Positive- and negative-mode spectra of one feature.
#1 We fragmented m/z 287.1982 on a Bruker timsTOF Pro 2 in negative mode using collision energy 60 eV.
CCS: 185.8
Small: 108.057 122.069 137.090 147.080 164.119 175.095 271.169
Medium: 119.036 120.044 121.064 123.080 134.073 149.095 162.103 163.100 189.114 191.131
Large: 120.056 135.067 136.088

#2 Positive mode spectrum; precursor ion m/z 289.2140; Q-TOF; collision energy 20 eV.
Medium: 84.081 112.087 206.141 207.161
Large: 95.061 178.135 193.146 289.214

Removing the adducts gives 288.2055 from 287.1982 as [M-H]-; 288.2067 from 289.2140 as [M+H]+.
formula: C15H24N6
fragments: from the [M-H]- precursor, 162.103 C9H12N3-, 136.088 C7H10N3-, 135.067 C6H7N4-, 121.064 C6H7N3-, 120.056 C6H6N3-
smiles: CC(C)c1nc(C2CCCCN2Cc2ccnn2C)n[nH]1
